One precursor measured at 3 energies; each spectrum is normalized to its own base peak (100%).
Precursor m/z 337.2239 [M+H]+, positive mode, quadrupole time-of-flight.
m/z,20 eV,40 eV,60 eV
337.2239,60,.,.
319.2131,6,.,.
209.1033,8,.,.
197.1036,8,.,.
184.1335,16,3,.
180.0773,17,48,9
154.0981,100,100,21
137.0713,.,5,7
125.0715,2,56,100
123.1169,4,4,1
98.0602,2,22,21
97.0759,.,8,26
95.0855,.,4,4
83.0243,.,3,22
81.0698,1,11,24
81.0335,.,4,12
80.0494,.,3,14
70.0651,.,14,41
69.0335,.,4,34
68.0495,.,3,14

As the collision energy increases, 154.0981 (C7H12N3O+) gives way to 125.0715 (C6H9N2O+) as the dominant ion.
FORMULA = C17H28N4O3
SMILES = Cc1noc(C2CCN(C(=O)NCC3CCOC(C(C)C)C3)C2)n1
